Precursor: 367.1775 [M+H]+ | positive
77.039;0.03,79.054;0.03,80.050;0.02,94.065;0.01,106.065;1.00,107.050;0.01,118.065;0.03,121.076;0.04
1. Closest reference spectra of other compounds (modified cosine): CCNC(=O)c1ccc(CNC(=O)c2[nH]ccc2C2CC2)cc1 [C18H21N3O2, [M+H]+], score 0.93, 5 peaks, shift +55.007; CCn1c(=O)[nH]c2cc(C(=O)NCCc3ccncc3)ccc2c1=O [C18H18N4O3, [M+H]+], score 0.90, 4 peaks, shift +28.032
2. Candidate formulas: C20H22N4O3 (+2.8 ppm), C12H27ClN8OS (-4.0 ppm), C15H28FN2O5P (-4.8 ppm), C14H23N8O2P (+5.6 ppm), C17H24ClFN6 (-8.9 ppm); 61 CHNOPSFCl formulas within 10 ppm
3. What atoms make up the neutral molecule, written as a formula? C20H22N4O3
4. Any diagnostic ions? 77.039 = phenyl
5. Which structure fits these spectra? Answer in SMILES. CC(=O)Nc1ccc(CNC(=O)C2CC(=O)N(C)C2c2cccnc2)cc1
6. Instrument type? Bruker timsTOF Pro 2
7. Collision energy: 60 eV
8. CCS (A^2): 183.4
